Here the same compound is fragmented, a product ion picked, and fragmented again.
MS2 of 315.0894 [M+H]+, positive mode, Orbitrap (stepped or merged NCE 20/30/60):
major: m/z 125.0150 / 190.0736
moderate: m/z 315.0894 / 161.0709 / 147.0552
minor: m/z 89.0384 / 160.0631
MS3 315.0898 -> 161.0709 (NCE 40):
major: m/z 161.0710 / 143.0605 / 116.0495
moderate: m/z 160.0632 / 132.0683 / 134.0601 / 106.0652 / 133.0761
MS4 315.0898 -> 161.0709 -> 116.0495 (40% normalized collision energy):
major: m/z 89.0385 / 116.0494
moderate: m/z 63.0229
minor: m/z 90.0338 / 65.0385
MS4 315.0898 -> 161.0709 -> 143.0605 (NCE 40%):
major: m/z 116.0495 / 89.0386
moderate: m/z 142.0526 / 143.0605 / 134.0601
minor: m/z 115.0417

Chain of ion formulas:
C17H16ClN2O2+ -(C8H7ClO)-> C9H9N2O+ -(CH3NO)-> C8H6N+
C17H16ClN2O2+ -(C8H7ClO)-> C9H9N2O+ -(H2O)-> C9H7N2+
Question: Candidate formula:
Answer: C17H15ClN2O2
Question: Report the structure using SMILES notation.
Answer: COc1cc(N)c2nc(OCc3cccc(Cl)c3)ccc2c1
